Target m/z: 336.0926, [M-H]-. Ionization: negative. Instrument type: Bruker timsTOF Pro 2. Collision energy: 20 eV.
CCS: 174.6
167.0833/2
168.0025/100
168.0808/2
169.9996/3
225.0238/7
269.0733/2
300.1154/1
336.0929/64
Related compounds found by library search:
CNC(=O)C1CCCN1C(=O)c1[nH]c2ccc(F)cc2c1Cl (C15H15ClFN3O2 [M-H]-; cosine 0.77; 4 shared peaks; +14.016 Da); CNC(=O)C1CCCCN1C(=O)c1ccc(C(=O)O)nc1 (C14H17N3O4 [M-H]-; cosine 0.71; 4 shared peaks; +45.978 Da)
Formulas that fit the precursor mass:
C16H17ClFN3O2 (+1.6 ppm), C13H23NO5S2 (-5.6 ppm), C11H20ClN5O3S (+6.9 ppm); 73 CHNOPSFCl formulas within 10 ppm
Write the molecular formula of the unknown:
C16H17ClFN3O2
Which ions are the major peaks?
225.0238 C10H7ClFN2O-, 168.0025 C8H4ClFN-
Any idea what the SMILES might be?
c1c(F)ccc2[nH]c(C(=O)N3CCCCC3C(=O)NC)c(Cl)c12
